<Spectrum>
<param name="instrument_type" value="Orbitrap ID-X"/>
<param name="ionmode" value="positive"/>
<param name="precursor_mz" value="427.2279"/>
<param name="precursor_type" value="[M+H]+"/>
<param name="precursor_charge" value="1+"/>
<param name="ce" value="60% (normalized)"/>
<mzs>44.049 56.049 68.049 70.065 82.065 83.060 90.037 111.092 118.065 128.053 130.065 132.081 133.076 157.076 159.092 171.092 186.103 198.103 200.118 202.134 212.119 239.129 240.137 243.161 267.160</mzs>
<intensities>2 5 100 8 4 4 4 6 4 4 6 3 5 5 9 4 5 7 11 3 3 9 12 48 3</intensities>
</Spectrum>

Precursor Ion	C22H31N6OS+
Diagnostic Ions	70.065 = pyrrolinium (proline/pyrrolidine immonium)
Formula	C22H30N6OS
Class	Amino acids, peptides, and analogues
Groups	amide; secondary amine; tertiary amine; thioether; benzene ring; piperazine; pyrrolidine
Smiles	c1cccc(-n2nc(C)cc2N2CCN(C3CNC(C(=O)N4CCSC4)C3)CC2)c1
Name	Teneligliptin
